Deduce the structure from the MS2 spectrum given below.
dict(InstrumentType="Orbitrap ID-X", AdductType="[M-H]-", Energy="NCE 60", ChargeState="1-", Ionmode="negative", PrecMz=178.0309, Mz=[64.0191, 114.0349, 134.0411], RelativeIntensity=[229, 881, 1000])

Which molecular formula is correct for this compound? C9H6FNO2
Name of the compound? 6-Fluoroindole-2-carboxylic acid
Structure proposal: O=C(O)c1cc2ccc(F)cc2[nH]1
